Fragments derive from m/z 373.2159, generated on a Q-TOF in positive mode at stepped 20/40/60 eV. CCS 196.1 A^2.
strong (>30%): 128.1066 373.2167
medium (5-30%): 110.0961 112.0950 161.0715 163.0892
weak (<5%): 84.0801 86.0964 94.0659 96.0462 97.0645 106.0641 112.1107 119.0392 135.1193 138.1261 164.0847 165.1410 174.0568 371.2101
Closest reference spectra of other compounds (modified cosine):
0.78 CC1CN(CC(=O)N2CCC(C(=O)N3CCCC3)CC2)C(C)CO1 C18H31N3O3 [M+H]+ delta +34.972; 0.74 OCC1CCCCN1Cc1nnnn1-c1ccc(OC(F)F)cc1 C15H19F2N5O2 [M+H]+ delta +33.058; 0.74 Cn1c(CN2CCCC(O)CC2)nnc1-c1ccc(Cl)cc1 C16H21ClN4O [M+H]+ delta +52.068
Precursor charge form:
[M+H]+
Monoisotopic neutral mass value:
372.2083
Which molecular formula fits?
C18H32N2O4S
Annotated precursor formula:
C18H33N2O4S+
Determine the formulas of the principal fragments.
174.0568 C7H12NO2S+; 128.1066 C7H14NO+; 110.0961 C7H12N+; 86.0964 C5H12N+; 84.0801 C5H10N+
Proposed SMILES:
CC1CN(CC(=O)N(C2CCCCC2)C2CCS(=O)(=O)C2)CC(C)O1
Record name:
N-cyclohexyl-2-(2,6-dimethylmorpholin-4-yl)-N-(1,1-dioxo-1lambda6-thiolan-3-yl)acetamide
